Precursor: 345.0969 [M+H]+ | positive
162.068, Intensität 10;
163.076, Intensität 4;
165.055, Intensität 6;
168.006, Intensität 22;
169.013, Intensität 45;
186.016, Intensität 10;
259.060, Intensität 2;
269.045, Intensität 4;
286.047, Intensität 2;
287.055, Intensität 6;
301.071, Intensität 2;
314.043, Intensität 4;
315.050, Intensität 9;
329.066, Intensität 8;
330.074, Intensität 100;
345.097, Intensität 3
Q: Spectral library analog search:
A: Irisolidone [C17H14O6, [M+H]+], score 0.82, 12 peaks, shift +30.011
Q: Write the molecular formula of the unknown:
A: C18H16O7
Q: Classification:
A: Phenylpropanoids and polyketides > Flavonoids > O-methylated flavonoids
Q: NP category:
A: Shikimates and Phenylpropanoids; Flavonoids; Flavones
Q: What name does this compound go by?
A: Eupatilin
Q: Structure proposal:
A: COc1ccc(-c2cc(=O)c3c(O)c(OC)c(O)cc3o2)cc1OC
Q: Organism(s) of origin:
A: Chrysanthemum indicum, Artemisia argyi, Centaurea cuneifolia, Artemisia ludoviciana and 37 more
Q: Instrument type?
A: Orbitrap ID-X
Q: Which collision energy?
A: NCE 45
